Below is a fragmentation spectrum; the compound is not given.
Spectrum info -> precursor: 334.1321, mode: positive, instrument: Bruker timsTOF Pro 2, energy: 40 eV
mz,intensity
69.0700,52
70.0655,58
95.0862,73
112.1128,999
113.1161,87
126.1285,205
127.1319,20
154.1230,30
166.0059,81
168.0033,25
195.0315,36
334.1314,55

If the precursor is [M+H]+, then M = 334.1321 - 1.0073 = 333.1248 Da.
Formula: C17H20ClN3O2, +1.3 ppm, RDBE 9 (one of 58 candidates at 10 ppm).
Product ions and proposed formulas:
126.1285 C8H16N+, loss of C9H5ClN2O2
112.1128 C7H14N+, loss of C10H7ClN2O2
95.0862 C7H11+, loss of C10H10ClN3O2
70.0655 C4H8N+, loss of C13H13ClN2O2
69.0700 C5H9+, loss of C12H12ClN3O2
Match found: C17H20ClN3O2 / n1(CC(=O)N2C(C)CCCC2C)cnc2ccc(Cl)cc2c1=O
